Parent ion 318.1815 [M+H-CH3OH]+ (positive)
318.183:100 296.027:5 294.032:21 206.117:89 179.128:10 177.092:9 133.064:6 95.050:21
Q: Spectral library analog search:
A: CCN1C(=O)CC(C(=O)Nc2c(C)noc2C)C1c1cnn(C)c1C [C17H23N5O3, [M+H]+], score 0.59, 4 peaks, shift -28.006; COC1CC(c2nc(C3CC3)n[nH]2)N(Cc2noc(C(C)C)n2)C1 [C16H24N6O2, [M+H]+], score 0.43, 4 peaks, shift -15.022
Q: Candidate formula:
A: C18H27N3O4
Q: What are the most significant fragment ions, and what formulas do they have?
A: 206.117 C12H16NO2+; 177.092 C11H13O2+; 95.050 C6H7O+
Q: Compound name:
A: {[5-(methoxymethyl)furan-2-yl]methyl}[(oxan-4-yl)[3-(propan-2-yl)-1,2,4-oxadiazol-5-yl]methyl]amine
Q: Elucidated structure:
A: COCc1ccc(CNC(c2nc(C(C)C)no2)C2CCOCC2)o1
Q: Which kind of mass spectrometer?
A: Bruker timsTOF Pro 2
Q: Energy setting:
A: 20 eV
Q: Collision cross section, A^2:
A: 180.2
